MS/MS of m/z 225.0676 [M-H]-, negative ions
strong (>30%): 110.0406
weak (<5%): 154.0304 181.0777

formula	C10H11FN2O3
smiles	CCNC(=O)Nc1cccc(F)c1C(=O)O
instrument	Orbitrap ID-X
collision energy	NCE 15
